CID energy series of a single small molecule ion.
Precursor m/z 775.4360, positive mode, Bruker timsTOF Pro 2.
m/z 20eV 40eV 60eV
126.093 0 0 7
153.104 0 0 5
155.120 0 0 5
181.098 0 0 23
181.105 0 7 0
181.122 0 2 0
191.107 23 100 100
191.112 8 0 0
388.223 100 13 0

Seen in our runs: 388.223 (C21H30N3O4+) tops the low-energy scan, 191.107 (C12H15O2+) tops the high-energy scan.
Adduct	[2M+H]+
Formula	C21H29N3O4
Smiles	C=CCc1cc(CNC(=O)N2CCCC3C(=O)N(C)CC32)cc(OC)c1OC
